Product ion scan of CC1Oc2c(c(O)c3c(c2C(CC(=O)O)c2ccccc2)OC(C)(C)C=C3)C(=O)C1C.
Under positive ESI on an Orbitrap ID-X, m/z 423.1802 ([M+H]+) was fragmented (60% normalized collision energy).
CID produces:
strong (>30%): 79.0540 [C6H7+] 107.0489
medium (5-30%): 219.0655 [C12H11O4+] 275.1284 [C16H19O4+] 307.0970 [C19H15O4+]
weak (<5%): 43.0178 [C2H3O+] 91.0541 [C7H7+] 95.0487 131.0490 [C9H7O+] 161.0599 [C10H9O2+] 177.0548 [C10H9O3+] 191.0339 201.0548 [C12H9O3+] 211.1122 [C15H15O+] 231.1024 [C14H15O3+] 239.1066 [C16H15O2+] 257.1176 [C16H17O3+] 325.1077 [C19H17O5+] 363.1582 [C23H23O4+]
